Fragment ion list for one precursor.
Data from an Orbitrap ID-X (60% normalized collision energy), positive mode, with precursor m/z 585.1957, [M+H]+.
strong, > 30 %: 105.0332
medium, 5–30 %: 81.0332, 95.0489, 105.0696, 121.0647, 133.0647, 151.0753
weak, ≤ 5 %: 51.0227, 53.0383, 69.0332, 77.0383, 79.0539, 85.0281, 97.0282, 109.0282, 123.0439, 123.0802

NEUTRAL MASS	584.1894
FORMULA	C30H32O12
CLASS	Lipids and lipid-like molecules > Prenol lipids
NP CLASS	Terpenoids; Monoterpenoids; Pinane monoterpenoids
SMILES	CC12CC(O)C3CC1(OC1OC(COC(=O)c4ccccc4)C(O)C(O)C1O)C3(COC(=O)c1ccccc1)C(=O)O2
NAME	Benzoylalbiflorin
REPORTED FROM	Paeonia lactiflora, Paeonia veitchii, among others
